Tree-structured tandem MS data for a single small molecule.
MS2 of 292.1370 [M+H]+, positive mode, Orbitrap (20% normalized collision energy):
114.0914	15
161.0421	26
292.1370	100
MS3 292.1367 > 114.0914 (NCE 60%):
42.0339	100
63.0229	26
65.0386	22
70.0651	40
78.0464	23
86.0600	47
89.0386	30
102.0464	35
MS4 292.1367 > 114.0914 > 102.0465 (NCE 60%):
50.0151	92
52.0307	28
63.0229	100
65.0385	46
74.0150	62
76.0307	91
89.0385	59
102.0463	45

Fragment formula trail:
C16H22NO2S+ -(C10H10OS)-> C6H12NO+
Best-fit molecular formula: C16H21NO2S. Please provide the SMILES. OC1CN(CCCOCCc2ccc3sccc3c2)C1. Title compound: Edonerpic.
